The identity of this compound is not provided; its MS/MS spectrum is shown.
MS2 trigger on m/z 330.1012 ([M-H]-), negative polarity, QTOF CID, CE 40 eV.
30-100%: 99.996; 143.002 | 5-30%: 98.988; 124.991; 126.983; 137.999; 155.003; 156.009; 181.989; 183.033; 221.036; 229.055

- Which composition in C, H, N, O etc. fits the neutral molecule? C17H18ClN3O2
- Predicted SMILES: O=C(NC(Cc1ccccc1)C(=O)NC1CC1)c1cc(Cl)c[nH]1
